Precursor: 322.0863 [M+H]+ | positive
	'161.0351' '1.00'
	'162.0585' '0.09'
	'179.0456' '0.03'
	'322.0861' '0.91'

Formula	C14H15N3O4S
Fragments	162.0585 C6H12NO2S+; 161.0351 C8H5N2O2+
Groups	amide, sulfone, pyrrolidine, furan, pyrazole
Smiles	O=C(c1cc(-c2ccco2)[nH]n1)N1CC2CCS(=O)(=O)C2C1
Instrument	Bruker timsTOF Pro 2
Collision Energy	20 eV
Ccs	245.6
